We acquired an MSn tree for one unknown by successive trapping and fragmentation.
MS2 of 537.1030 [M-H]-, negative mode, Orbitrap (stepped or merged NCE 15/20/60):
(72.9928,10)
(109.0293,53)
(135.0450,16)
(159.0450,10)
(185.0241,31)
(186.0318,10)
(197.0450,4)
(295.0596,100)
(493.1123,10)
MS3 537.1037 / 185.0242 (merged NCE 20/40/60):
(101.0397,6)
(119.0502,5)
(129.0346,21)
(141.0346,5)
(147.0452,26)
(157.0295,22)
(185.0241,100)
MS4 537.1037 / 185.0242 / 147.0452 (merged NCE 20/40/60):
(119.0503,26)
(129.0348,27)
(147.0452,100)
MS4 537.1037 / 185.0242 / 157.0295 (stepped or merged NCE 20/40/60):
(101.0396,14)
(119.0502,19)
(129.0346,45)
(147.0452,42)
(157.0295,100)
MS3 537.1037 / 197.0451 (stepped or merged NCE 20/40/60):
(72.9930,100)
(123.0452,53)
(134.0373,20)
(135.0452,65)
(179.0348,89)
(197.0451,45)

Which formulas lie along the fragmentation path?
C27H21O12-, minus C16H16O9 gives C11H5O3-, minus CO gives C10H5O2-
C27H21O12-, minus C18H12O7 gives C9H9O5-
Which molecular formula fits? C27H22O12. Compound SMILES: O=C(O)C=Cc1ccc(O)c2c1C(C(=O)OC(Cc1ccc(O)c(O)c1)C(=O)O)C(c1ccc(O)c(O)c1)O2.
